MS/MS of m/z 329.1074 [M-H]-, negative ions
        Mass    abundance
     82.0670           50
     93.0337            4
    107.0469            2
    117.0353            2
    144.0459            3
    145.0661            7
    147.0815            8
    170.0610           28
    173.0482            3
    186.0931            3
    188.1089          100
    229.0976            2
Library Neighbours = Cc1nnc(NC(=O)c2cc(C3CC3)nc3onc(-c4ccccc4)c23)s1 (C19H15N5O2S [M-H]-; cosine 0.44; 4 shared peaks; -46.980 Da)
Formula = C16H18N4O2S
Precursor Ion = C16H17N4O2S-
Fragments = 188.1089 C12H14NO-, 170.0610 C11H8NO-, 147.0815 C10H11O-, 145.0661 C10H9O-, 82.0670 C5H8N-
Smiles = CCN(C(=O)Nc1nnc(C)s1)C(C)c1cc2ccccc2o1
Instrument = Bruker timsTOF Pro 2
Collision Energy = 40 eV
Ccs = 186.7
